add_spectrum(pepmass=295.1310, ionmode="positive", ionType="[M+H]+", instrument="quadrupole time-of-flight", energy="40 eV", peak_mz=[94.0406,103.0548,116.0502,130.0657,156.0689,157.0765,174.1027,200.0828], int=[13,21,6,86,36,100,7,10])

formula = C15H14N6O
smiles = N(Cc1ccccc1-n1ccnc1)C(=O)c1nccnc1N
